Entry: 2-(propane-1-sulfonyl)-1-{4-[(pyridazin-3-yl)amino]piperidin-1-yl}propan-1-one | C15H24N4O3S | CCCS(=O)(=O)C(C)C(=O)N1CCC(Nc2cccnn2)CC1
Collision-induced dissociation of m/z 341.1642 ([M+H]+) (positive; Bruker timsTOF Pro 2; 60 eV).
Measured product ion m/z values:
Ion m/z,Rel. Int.,assignment
82.0652,0.82,C5H8N+
84.0808,0.23,C5H10N+
96.0560,0.65,C4H6N3+
107.0606,0.32,C6H7N2+
120.0562,0.58,C6H6N3+
134.0717,1.00,C7H8N3+
160.0870,0.32,C9H10N3+
